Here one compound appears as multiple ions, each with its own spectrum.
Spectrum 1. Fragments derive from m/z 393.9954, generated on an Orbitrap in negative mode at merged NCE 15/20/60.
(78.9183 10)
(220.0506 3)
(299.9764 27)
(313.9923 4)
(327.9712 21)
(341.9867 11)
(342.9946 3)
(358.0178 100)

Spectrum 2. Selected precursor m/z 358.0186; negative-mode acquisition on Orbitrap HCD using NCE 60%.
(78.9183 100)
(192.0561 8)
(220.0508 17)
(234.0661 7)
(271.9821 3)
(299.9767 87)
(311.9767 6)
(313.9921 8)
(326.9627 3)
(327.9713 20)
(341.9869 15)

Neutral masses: 359.0260 from 393.9954 as [M+Cl]-, 359.0259 from 358.0186 as [M-H]-.
{"formula": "C16H14BrN3O2", "fragments": "from the [M+Cl]- precursor, 358.0178 C16H13BrN3O2-; 341.9867 C15H9BrN3O2-; 327.9712 C14H7BrN3O2-; 299.9764 C13H7BrN3O-; 78.9183 Br-", "class": "Organoheterocyclic compounds > Diazanaphthalenes > Benzodiazines", "smiles": "COc1cc2ncnc(Nc3cccc(Br)c3)c2cc1OC"}
